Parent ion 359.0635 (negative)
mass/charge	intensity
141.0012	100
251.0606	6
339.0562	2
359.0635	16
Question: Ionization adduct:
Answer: [M-H]-
Question: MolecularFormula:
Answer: C13H14F2N4O4S
Question: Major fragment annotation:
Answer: 251.0606 C10H11N4O2S-, 141.0012 C6H5O2S-
Question: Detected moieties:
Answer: carboxylic acid, sulfonamide, benzene ring
Question: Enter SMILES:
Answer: CN(Cc1ncnn1CC(F)F)S(=O)(=O)c1ccc(C(=O)O)cc1
Question: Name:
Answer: 4-({[1-(2,2-difluoroethyl)-1H-1,2,4-triazol-5-yl]methyl}(methyl)sulfamoyl)benzoic acid
Question: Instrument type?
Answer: Orbitrap ID-X
Question: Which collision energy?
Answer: NCE 20%
